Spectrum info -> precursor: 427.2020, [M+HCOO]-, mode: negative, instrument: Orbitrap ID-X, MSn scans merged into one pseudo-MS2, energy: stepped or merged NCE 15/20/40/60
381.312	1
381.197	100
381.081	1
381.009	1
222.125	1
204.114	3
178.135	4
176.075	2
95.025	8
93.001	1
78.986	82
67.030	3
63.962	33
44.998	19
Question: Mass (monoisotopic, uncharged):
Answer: 382.2039
Question: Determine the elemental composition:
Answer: C18H30N4O3S
Question: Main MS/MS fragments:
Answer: 381.197 C18H29N4O3S-; 78.986 CH3O2S-; 63.962 O2S-
Question: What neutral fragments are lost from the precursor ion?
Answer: CH2O2 (formic acid from the adduct) to 381.197
Question: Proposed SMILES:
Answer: Cn1cc(NC(=O)N2CCCC(CS(C)(=O)=O)C2)c(C2CCCCC2)n1
